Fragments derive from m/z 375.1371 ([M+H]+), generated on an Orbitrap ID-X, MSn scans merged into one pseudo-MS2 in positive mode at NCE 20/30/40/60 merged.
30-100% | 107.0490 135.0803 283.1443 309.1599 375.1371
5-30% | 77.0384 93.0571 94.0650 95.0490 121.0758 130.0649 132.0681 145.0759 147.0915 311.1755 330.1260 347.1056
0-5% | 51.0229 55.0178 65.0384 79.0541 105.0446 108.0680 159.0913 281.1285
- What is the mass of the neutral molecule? 374.1300
- Formula: C19H22N2O4S
- Identify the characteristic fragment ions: 107.0490 = hydroxybenzyl; 77.0384 = phenyl
- What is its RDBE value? 10
- Please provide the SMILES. CCOc1ccc(CC(=O)Nc2ccc(N3CCCS3(=O)=O)cc2)cc1
